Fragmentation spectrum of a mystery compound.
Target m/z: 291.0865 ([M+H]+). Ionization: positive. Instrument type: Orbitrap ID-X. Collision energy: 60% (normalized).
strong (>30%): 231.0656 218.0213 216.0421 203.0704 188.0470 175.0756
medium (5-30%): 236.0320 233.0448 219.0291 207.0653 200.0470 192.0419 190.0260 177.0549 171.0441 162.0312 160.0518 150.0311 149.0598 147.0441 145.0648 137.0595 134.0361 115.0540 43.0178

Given [M+H]+, one obtains M = 291.0865 - 1.0073 = 290.0792 Da.
Even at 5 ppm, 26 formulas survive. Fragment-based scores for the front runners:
C15H14O6 +0.6 ppm, 100%
C8H14N6O4S -1.7 ppm, 84%
C10H15ClN4O4 +3.6 ppm, 83%
C9H15N4O5P +4.2 ppm, 98%
C7H17F2N4O2PS +4.9 ppm, 93%
Fragment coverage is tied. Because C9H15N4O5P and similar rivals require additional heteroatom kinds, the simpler C15H14O6 is chosen (+0.6 ppm; RDBE 9).
Can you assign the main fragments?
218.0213 C11H6O5+, loss of C4H9O
216.0421 C12H8O4+, loss of C3H7O2
203.0704 C12H11O3+, loss of C3H4O3
188.0470 C11H8O3+, loss of C4H7O3
175.0756 C11H11O2+, loss of C4H4O4
Origin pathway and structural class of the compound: Polyketides / Naphthalenes / Naphthalenes and derivatives
Genus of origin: Aspergillus
Record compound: O8-Demethylfonsecin B [C15H14O6] COc1cc(O)cc2cc3c(c(O)c12)C(=O)CC(C)(O)O3
